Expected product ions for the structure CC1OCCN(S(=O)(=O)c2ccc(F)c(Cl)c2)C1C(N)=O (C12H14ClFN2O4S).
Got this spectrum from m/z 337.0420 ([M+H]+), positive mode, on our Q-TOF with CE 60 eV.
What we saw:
Big peaks [30-100%]	98.0607	128.9912
Mid-size peaks [5-30%]	99.0689	100.0769	108.9847	156.9968
Small peaks [0-5%]	70.0654
